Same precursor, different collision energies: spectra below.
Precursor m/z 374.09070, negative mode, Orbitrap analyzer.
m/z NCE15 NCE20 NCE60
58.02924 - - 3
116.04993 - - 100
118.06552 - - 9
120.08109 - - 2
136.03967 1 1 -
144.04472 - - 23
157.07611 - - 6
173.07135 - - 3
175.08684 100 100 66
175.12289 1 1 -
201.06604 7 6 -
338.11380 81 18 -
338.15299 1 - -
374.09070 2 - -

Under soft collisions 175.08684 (C10H11N2O-) leads; under hard collisions 116.04993 (C8H6N-) leads.
{"adduct": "[M+Cl]-", "fragments": "338.11380 C18H16N3O4-, 175.08684 C10H11N2O-, 144.04472 C9H6NO-, 116.04993 C8H6N-", "formula": "C18H17N3O4", "smiles": "CNC(=O)C1Cc2ccccc2N1C(=O)Nc1ccc2c(c1)OCO2"}
